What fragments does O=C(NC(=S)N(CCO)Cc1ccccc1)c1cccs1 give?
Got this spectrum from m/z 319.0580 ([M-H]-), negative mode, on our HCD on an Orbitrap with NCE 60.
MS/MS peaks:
S [30-100%]: 41.9980 [CNO-] 57.9751 [CNS-] 82.9955 [C4H3S-] 190.0198 [C9H6N2OS-]. M [5-30%]: 58.9955. W [0-5%]: 118.0291 142.9624 150.9963.
